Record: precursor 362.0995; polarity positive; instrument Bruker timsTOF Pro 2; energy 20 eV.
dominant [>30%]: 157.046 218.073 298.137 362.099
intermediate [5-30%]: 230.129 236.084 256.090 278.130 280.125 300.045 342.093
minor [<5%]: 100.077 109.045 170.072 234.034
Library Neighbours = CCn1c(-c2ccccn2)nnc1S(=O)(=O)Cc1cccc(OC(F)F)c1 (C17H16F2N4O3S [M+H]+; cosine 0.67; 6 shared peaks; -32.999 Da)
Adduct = [M+H]+
Candidate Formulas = C14H20NO8P (-1.2 ppm), C14H17F2N3O4S (+4.0 ppm), C25H12FNO (+5.3 ppm), C12H19F3NO6P (+5.6 ppm); 106 CHNOPSFCl formulas within 10 ppm
Formula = C14H17F2N3O4S
Groups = sulfone; alcohol; benzene ring
Smiles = CCCn1c(CO)nnc1S(=O)(=O)Cc1ccccc1OC(F)F
